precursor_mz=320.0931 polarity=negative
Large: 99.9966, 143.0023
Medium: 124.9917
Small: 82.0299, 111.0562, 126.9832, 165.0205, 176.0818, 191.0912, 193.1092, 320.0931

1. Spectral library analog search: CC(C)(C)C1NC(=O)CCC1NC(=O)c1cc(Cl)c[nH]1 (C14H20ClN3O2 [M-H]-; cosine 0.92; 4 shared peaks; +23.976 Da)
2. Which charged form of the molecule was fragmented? [M-H]-
3. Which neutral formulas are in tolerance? C7H15F4N7OS (+2.8 ppm), C14H16ClN5O2 (+3.5 ppm), C11H20ClN5O2S (-7.0 ppm), C9H16ClF4N5O (+7.6 ppm), C8H16F4N5O2P (+8.1 ppm); 62 CHNOPSFCl formulas within 10 ppm
4. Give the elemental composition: C14H16ClN5O2
5. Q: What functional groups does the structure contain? amide; lactam; imidazole; aryl chloride
6. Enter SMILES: Cn1cncc1C1NC(=O)CCC1NC(=O)c1cc(Cl)c[nH]1
7. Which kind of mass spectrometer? Bruker timsTOF Pro 2
8. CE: 40 eV
9. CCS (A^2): 174.4
